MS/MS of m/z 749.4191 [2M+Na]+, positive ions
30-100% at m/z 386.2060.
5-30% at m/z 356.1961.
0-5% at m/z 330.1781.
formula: C19H29N3O4
smiles: C1(N(CC2CCOCC2)C(=O)c2nn(C)c3c2CC(C)OC3C)COC1
instrument: Bruker timsTOF Pro 2
collision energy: 40 eV
ccs: 276.6
